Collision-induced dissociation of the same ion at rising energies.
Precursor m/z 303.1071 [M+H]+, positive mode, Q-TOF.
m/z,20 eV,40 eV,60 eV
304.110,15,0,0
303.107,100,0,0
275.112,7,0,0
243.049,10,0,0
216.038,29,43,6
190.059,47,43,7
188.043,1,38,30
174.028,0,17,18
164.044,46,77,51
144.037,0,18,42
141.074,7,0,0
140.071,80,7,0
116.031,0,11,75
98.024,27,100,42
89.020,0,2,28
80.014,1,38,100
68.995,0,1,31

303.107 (C12H14F3N4O2+) is most intense at low collision energy but is overtaken by 80.014 (C4H2NO+) at high collision energy.
Assign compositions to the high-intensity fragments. 243.049 C9H6F3N4O+; 216.038 C8H5F3N3O+; 190.059 C7H7F3N3+; 188.043 C7H5F3N3+; 174.028 C6H3F3N3+; 164.044 C5H5F3N3+; 144.037 C5H4F2N3+; 140.071 C7H10NO2+
Best-fit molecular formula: C12H13F3N4O2
Tentative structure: CC(C)N1C(=O)CC(Nc2ccc(C(F)(F)F)nn2)C1=O
Which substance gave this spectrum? 1-(propan-2-yl)-3-{[6-(trifluoromethyl)pyridazin-3-yl]amino}pyrrolidine-2,5-dione
